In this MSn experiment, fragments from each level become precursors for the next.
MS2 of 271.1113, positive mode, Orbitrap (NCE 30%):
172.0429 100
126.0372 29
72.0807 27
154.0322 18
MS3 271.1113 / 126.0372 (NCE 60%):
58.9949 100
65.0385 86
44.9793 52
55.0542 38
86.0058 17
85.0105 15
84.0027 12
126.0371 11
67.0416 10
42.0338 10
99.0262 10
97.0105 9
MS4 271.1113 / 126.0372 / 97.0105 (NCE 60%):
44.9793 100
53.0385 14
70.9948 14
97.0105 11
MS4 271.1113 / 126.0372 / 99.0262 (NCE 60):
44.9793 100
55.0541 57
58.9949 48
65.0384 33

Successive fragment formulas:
C12H19N2O3S+, minus C6H11NO3 gives C6H8NS+, minus CH3N gives C5H5S+
C12H19N2O3S+, minus C6H11NO3 gives C6H8NS+, minus CHN gives C5H7S+
Adduct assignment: [M+H]+. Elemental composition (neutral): C12H18N2O3S. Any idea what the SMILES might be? s1cnc(C(=O)N(CCC)CC(=O)O)c1C(C)C.
